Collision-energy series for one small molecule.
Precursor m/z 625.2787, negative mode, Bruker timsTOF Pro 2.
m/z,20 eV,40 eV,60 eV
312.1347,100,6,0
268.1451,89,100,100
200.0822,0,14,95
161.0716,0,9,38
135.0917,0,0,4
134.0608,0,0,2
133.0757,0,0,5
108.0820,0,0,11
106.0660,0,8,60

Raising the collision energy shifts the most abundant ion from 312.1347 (C17H18N3O3-) to 268.1451 (C16H18N3O-).
1. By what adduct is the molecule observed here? [2M-H]-
2. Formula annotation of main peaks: 312.1347 C17H18N3O3-; 268.1451 C16H18N3O-; 200.0822 C11H10N3O-; 161.0716 C9H9N2O-; 108.0820 C7H10N-; 106.0660 C7H8N-
3. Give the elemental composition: C17H19N3O3
4. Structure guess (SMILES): O=C(O)Cc1cccc(NC(=O)c2ccn(C3CCCC3)n2)c1
5. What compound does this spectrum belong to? 2-[3-(1-cyclopentyl-1H-pyrazole-3-amido)phenyl]acetic acid
